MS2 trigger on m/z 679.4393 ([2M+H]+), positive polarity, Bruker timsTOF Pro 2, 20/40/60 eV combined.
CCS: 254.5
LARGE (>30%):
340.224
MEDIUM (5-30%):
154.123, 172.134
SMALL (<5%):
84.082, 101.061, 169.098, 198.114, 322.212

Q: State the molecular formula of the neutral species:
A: C17H29N3O4
Q: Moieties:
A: amide, urea, piperidine, morpholine
Q: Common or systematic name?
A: N-(1-acetylpiperidin-4-yl)-7,7-dimethyl-2,6-dioxa-9-azaspiro[4.5]decane-9-carboxamide
Q: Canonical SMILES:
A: CC(=O)N1CCC(NC(=O)N2CC(C)(C)OC3(CCOC3)C2)CC1
